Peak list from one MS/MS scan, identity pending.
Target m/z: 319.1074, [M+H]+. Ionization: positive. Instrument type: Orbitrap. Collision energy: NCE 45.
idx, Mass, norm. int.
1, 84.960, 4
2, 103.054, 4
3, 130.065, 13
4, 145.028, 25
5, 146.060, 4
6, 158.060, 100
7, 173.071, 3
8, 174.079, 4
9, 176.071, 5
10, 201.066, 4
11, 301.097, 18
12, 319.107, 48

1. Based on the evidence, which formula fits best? C19H14N2O3
2. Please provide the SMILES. O=C(NCc1cncc(-c2ccoc2)c1)c1cc2ccccc2o1
